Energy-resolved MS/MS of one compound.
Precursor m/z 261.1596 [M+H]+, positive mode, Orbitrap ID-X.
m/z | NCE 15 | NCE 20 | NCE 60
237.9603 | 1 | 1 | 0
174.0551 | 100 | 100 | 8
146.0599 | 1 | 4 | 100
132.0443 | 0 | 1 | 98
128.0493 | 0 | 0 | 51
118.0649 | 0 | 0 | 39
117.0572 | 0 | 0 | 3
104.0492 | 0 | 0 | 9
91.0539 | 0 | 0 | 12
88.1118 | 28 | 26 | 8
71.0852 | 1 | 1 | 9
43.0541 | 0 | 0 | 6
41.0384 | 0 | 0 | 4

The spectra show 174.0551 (C10H8NO2+) as the strongest signal at low energy, with 146.0599 (C9H8NO+) taking its place at high energy.
1. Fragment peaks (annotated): 174.0551 C10H8NO2+; 146.0599 C9H8NO+; 128.0493 C9H6N+; 118.0649 C8H8N+; 88.1118 C5H14N+
2. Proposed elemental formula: C15H20N2O2
3. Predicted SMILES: CC(C)CCNC(C(=O)O)c1c[nH]c2ccccc12
